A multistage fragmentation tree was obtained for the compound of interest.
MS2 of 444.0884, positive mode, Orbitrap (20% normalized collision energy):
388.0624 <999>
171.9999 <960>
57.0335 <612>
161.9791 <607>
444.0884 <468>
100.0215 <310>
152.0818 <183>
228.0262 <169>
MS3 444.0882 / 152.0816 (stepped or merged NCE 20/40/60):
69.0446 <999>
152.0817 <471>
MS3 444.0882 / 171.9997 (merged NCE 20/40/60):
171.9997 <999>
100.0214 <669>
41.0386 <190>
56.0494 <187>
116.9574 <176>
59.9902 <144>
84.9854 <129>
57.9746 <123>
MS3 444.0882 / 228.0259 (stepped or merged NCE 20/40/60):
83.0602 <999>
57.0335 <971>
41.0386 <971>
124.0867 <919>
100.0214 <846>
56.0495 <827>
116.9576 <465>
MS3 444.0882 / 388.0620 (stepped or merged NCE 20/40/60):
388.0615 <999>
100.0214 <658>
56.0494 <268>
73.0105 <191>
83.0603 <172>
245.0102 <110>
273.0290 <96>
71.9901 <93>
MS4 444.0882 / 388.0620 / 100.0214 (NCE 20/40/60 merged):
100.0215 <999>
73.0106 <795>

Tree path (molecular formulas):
C16H17F3N7OS2+, minus C11H11F3N4O gives C5H6N3S2+
C16H17F3N7OS2+, minus C8H7F3N4 gives C8H10N3OS2+
C16H17F3N7OS2+, minus C3H4O gives C13H13F3N7S2+
{"adduct": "[M+H]+", "formula": "C16H16F3N7OS2", "smiles": "CCC(=O)N(c1nnc(Sc2nn3c(C(F)(F)F)nnc3c(C)c2C)s1)C1CC1"}
